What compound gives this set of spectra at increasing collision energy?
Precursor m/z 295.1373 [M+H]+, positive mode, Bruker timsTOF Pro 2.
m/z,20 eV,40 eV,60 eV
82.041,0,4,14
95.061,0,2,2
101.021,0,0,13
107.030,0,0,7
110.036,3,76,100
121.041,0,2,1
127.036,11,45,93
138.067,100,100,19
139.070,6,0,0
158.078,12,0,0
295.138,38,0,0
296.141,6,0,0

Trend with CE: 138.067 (C6H8N3O+) dominant early, 110.036 (C4H4N3O+) dominant late.
- Base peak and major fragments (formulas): 158.078 C8H10F2N+; 138.067 C6H8N3O+; 127.036 C7H5F2+; 110.036 C4H4N3O+
- Write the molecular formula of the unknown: C14H16F2N4O
- Structure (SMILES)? CCn1cc(NC(=O)N(C)Cc2ccc(F)cc2F)cn1
